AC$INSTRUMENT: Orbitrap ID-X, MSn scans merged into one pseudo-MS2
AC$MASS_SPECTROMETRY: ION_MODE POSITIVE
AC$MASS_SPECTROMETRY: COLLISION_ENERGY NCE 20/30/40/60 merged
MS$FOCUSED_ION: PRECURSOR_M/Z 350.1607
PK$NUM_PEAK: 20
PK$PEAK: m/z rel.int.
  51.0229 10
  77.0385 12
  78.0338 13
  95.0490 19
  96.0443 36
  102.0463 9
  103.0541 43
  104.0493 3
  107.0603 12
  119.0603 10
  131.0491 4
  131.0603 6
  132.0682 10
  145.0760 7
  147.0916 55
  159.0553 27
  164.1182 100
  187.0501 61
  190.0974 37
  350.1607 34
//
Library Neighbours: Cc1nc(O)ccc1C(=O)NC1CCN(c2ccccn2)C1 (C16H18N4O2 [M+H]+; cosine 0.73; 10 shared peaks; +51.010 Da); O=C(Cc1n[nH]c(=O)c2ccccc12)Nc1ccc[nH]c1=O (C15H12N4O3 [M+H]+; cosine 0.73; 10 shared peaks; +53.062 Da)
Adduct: [M+H]+
Formula: C19H19N5O2
Diagnostic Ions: 77.0385 = phenyl
Groups: amide; benzene ring; pyridine; pyrrolidine
Smiles: n1[nH]c(=O)c2ccccc2c1CC(=O)NC1CCN(c2ccccn2)C1
